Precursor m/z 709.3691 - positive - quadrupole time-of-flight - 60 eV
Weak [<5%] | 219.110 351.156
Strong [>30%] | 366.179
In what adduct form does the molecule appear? [2M+Na]+. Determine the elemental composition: C19H25N3O3. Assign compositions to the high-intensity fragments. 366.179 C19H25N3NaO3+. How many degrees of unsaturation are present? 9. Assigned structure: COc1cn(-c2ccccc2)nc1C(=O)N1CCCC(C)(OC)CC1.
